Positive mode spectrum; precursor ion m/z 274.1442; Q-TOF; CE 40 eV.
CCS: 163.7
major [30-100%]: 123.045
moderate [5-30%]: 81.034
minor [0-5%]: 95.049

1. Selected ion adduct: [M+H]+
2. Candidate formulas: C16H19NO3 (+1.6 ppm), C14H21F2NS (+2.4 ppm), C11H19F4NO2 (+6.3 ppm), C14H16FN5 (-7.5 ppm); 13 CHNOPSFCl formulas within 10 ppm
3. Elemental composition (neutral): C16H19NO3
4. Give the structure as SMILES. CCCOc1ccccc1NC(=O)c1cc(C)oc1C
